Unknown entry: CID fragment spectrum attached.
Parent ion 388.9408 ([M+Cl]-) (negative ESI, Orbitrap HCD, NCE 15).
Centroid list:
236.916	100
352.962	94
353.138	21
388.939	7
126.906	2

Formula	C9H11IN2O5
Groups	alcohol, pyrimidine
Name	idoxuridine
Smiles	n1(C2CC(O)C(CO)O2)cc(I)c(=O)[nH]c1=O
